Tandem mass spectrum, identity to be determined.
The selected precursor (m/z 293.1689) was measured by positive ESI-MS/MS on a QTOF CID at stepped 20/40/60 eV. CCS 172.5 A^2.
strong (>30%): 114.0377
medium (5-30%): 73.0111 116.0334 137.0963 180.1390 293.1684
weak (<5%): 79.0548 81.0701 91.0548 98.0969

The [M+H]+ assignment implies a neutral mass of 293.1689 - 1.0073 = 292.1616 Da.
19 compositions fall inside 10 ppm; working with C16H24N2OS (+2.4 ppm; RDBE 6).
Fragment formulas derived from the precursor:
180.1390 C11H18NO+, loss of C5H7NS
137.0963 C9H13O+, loss of C7H12N2S
114.0377 C5H8NS+, loss of C11H17NO
These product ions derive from Cc1nc(C)c(C(C)NC2C3CCOC3C23CCC3)s1, molecular formula C16H24N2OS.
Spatial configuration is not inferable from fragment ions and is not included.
